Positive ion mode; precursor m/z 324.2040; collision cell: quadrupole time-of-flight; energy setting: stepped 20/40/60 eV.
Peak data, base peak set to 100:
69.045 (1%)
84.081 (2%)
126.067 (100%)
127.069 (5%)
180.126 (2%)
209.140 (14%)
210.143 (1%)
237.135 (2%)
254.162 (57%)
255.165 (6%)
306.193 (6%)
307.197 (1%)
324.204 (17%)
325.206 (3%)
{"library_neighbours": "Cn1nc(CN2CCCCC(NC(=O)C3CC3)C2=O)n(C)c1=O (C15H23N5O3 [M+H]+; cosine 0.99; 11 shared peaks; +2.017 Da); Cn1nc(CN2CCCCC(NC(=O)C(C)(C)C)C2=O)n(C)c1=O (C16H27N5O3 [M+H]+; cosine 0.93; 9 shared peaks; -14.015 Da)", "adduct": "[M+H]+", "candidate_formulas": "C12H26FN5O4 (-0.5 ppm), C15H25N5O3 (+3.0 ppm), C9H26N9O2P (+6.2 ppm); 15 CHNOPSFCl formulas within 10 ppm", "formula": "C15H25N5O3", "smiles": "CC(C)C(=O)NC1CCCCN(Cc2nn(C)c(=O)n2C)C1=O"}
